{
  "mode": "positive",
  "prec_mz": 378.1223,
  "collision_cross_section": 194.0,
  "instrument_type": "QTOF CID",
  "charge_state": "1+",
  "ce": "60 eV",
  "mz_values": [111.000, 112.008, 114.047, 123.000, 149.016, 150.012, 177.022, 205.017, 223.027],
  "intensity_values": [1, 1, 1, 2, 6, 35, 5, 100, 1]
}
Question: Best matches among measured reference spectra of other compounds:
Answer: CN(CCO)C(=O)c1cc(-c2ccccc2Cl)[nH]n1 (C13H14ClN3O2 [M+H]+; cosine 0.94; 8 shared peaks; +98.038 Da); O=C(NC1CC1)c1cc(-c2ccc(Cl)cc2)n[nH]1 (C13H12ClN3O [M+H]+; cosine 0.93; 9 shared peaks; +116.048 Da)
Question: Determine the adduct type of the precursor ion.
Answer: [M+H]+
Question: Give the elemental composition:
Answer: C18H20ClN3O4
Question: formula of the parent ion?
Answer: C18H21ClN3O4+
Question: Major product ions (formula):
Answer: 205.017 C10H6ClN2O+; 177.022 C9H6ClN2+
Question: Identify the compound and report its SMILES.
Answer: O=C(O)CCN(C(=O)c1cc(-c2ccc(Cl)cc2)n[nH]1)C1CCOCC1
